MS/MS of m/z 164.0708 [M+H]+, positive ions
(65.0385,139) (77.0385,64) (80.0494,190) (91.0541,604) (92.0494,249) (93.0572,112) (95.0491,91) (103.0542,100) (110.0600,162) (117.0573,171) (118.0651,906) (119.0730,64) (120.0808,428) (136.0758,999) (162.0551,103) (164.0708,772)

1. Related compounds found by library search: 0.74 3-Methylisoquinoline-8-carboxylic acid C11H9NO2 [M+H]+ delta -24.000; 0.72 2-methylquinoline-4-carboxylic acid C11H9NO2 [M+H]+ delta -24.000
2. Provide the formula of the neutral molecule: C9H9NO2
3. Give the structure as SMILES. O=C(O)c1cncc(C2CC2)c1
4. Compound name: 5-cyclopropylnicotinic acid
5. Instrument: Orbitrap ID-X
6. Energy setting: NCE 45
